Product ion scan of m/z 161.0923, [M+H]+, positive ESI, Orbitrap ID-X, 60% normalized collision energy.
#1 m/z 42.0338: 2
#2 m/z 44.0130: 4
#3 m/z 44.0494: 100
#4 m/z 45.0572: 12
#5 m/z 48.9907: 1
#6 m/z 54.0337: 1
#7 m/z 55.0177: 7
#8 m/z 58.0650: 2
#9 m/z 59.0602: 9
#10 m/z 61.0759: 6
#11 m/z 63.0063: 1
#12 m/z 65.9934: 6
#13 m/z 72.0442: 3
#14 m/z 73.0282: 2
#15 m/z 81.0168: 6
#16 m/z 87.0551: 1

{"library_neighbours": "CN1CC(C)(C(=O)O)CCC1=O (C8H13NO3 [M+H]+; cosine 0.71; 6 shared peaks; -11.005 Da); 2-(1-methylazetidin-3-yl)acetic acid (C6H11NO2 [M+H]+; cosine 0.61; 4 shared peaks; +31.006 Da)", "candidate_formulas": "C6H12N2O3 (+1.4 ppm)", "formula": "C6H12N2O3", "fragments": "61.0759 C2H9N2+; 59.0602 C2H7N2+; 55.0177 C3H3O+; 45.0572 C2H7N+; 44.0494 C2H6N+", "name": "Daminozide", "smiles": "CN(C)NC(=O)CCC(=O)O"}
